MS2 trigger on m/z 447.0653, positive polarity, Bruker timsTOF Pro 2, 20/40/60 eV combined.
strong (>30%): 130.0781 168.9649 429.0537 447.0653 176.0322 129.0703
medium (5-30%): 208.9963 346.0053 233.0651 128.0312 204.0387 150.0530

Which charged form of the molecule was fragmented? [M+H]+. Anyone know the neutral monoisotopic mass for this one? 446.0565. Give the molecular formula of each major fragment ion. 429.0537 C17H17BrF3N4O+; 208.9963 C10H10Br+; 168.9649 C7H6Br+; 129.0703 C10H9+. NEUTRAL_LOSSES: H2O (water) to 429.0537. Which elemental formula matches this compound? C17H18BrF3N4O2. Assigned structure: O=C(NCC(CO)Cc1ccc(Br)cc1)c1nnn(C2CC2)c1C(F)(F)F.
